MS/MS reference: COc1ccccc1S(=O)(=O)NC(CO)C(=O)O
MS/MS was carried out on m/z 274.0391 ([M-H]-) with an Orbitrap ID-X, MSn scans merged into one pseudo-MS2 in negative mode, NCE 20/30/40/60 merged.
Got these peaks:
high [>30%]: m/z 171.0118 [C7H7O3S-]; 274.0384 [C10H12NO6S-]
mid [5-30%]: m/z 93.0346 [C6H5O-]; 116.0506; 180.0123 [C8H6NO2S-]; 186.0230 [C7H8NO3S-]
low [<5%]: m/z 63.9623 [O2S-]; 72.0088 [C2H2NO2-]; 77.9654 [NO2S-]; 78.9732 [HNO2S-]; 105.0346 [C7H5O-]; 107.0375; 107.0503 [C7H7O-]; 212.0384 [C9H10NO3S-]
